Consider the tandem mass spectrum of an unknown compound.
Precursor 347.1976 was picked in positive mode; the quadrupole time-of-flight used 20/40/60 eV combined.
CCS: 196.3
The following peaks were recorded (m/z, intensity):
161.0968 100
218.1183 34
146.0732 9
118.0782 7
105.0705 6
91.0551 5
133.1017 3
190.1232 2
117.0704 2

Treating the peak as [M+H]+ leaves a neutral of 347.1976 - 1.0073 = 346.1903 Da.
Filtering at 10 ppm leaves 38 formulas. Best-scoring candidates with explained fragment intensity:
C10H28FN6O4P +2.8 ppm, 89%
C19H26N2O4 +3.1 ppm, 97%
C12H23FN8O3 +7.5 ppm, 97%
Fragment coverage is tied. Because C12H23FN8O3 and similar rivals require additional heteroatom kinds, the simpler C19H26N2O4 is chosen (+3.1 ppm; RDBE 8).
Annotated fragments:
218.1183 C13H16NO2+, loss of C6H11NO2
161.0968 C11H13O+, loss of C8H14N2O3
146.0732 C10H10O+, loss of C9H17N2O3
118.0782 C9H10+, loss of C10H17N2O4
Which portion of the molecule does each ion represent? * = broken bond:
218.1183 *C(=O)CNC(=O)c1ccc(C(C)(C)C)cc1
161.0968 *C(=O)c1ccc(C(C)(C)C)cc1
Answer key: 2-[(4-tert-butylphenyl)formamido]-N-(4,4-dimethyl-2-oxooxolan-3-yl)acetamide (C19H26N2O4); SMILES CC(C)(C)c1ccc(C(=O)NCC(=O)NC2C(=O)OCC2(C)C)cc1
